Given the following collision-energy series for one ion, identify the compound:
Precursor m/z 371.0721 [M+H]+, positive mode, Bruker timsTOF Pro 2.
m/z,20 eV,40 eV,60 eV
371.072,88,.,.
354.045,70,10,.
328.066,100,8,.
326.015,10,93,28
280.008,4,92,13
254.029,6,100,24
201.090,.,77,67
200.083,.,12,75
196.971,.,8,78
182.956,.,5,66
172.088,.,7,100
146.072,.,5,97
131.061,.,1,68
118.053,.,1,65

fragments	354.045 C14H17BrN3O3+, 328.066 C13H19BrN3O2+, 326.015 C12H13BrN3O3+, 280.008 C11H11BrN3O+, 254.029 C10H13BrN3+, 200.083 C11H10N3O+, 196.971 C7H6BrN2+, 182.956 C6H4BrN2+
formula	C14H19BrN4O3
smiles	CCOC(=O)c1nc(N2CCCN(C(N)=O)CC2)ccc1Br
